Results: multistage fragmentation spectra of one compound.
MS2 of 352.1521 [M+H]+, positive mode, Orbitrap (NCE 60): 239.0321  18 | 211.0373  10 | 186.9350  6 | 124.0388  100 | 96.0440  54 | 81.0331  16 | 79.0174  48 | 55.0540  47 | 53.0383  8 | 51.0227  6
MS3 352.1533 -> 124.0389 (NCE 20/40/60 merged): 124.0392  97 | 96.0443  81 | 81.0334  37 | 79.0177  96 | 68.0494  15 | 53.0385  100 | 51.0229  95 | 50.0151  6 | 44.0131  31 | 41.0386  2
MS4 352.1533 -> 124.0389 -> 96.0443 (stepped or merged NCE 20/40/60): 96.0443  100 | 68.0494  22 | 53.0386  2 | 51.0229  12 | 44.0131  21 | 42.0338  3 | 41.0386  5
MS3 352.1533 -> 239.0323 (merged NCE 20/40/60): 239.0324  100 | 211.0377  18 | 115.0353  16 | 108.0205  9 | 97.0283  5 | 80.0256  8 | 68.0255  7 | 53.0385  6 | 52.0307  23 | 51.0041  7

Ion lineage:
C16H22F4NO3+ -(C10H16F4O)-> C6H6NO2+ -(CO)-> C5H6NO+
C16H22F4NO3+ -(C7H15N)-> C9H7F4O3+
Which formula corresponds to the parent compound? C16H21F4NO3. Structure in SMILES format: O=C(NC1CCCCCC1)c1ccc(COCC(F)(F)C(F)F)o1.
